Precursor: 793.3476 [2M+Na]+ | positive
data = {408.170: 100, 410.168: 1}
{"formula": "C24H23N3O2", "precursor_ion": "C48H46N6NaO4+", "instrument": "Bruker timsTOF Pro 2", "collision_energy": "20 eV", "ccs": "279.8"}
